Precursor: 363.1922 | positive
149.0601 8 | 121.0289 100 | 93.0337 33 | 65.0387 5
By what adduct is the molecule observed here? [M+H]+
Formula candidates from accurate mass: C20H30N2S2 (-0.3 ppm), C19H26N2O5 (+2.1 ppm), C17H31O6P (-2.5 ppm), C18H29F2O3P (+7.4 ppm), C14H30Cl2F2N4 (+9.3 ppm); 55 CHNOPSFCl formulas within 10 ppm
What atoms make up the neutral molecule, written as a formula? C19H26N2O5
Connectivity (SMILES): CCOc1ccc(C(=O)N2CCC(NC(=O)C3COCCO3)CC2)cc1
Known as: N-[1-(4-ethoxybenzoyl)piperidin-4-yl]-1,4-dioxane-2-carboxamide
Instrument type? Bruker timsTOF Pro 2
CE: 60 eV
CCS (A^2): 195.5
